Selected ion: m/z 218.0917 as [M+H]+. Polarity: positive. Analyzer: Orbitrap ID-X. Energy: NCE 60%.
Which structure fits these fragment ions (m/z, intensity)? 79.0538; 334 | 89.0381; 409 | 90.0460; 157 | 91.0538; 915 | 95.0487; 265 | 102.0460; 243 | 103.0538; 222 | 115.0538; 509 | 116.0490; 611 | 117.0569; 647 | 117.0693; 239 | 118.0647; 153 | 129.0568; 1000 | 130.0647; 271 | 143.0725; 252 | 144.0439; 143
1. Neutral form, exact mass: 217.0851
2. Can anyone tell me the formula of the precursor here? C11H12N3O2+
3. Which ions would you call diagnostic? 91.0538 = benzyl/tropylium
4. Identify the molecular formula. C11H11N3O2
5. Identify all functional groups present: carboxylic acid; benzene ring
6. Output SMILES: CCc1ccc(-n2cc(C(=O)O)nn2)cc1
7. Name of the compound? 1-(4-ethylphenyl)-1H-1,2,3-triazole-4-carboxylic acid
